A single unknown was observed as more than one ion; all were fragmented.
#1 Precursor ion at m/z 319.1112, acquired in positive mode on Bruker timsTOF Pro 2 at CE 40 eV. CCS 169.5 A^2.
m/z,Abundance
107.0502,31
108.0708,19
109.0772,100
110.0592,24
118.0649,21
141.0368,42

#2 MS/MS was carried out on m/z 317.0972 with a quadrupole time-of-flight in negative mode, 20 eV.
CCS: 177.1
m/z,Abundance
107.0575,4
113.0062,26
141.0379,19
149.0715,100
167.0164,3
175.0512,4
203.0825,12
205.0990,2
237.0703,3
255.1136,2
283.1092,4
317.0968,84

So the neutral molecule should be 318.1039 from 319.1112 as [M+H]+; 318.1045 from 317.0972 as [M-H]-.
- So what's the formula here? C16H18N2O3S
- Assign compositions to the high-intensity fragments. from the [M-H]- precursor, 203.0825 C11H11N2O2-; 175.0512 C9H7N2O2-; 149.0715 C8H9N2O-; 141.0379 C7H9OS-; 113.0062 C5H5OS-
- Predicted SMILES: CC(=O)Nc1cccc(NC(=O)C(C)Sc2ccoc2C)c1
